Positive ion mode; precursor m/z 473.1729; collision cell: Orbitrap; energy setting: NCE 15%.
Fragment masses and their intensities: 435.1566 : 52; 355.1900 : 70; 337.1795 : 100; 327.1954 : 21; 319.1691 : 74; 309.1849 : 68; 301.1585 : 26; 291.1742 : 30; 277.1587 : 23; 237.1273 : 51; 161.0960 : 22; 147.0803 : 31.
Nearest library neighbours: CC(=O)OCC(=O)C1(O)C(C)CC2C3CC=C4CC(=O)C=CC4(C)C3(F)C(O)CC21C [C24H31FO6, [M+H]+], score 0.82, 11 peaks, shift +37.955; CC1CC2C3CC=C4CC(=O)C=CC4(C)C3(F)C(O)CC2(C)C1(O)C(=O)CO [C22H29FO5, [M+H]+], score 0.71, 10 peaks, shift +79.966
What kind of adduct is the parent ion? [M+H]+
Candidate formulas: C22H30FO8P (-1.3 ppm), C17H33N2O9PS (+2.5 ppm), C16H26F6N2O7 (+2.5 ppm), C20H38ClO4PS2 (+3.9 ppm), C27H24N2O6 (+4.6 ppm); 153 CHNOPSFCl formulas within 5 ppm
Neutral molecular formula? C22H30FO8P
Fragmentation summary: 355.1900 C22H27O4+; 337.1795 C22H25O3+; 319.1691 C22H23O2+
Q: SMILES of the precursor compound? CC1CC2C3CCC4=CC(=O)C=CC4(C)C3(F)C(O)CC2(C)C1(O)C(=O)COP(=O)(O)O
